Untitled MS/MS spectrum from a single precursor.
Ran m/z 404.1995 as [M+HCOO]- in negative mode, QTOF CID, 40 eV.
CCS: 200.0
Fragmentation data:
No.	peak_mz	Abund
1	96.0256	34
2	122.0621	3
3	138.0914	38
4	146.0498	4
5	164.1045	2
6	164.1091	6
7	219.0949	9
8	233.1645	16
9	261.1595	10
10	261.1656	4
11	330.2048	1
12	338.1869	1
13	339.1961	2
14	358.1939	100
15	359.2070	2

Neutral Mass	359.2009
Neutral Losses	CH2O2 (formic acid from the adduct) to 358.1939
Formula	C20H26FN3O2
Groups	amide, pyridine, piperidine, aryl fluoride
Name	N-[1-(3-fluoropyridine-4-carbonyl)-2-methylpiperidin-4-yl]bicyclo[4.1.0]heptane-1-carboxamide
Smiles	CC1CC(NC(=O)C23CCCCC2C3)CCN1C(=O)c1ccncc1F
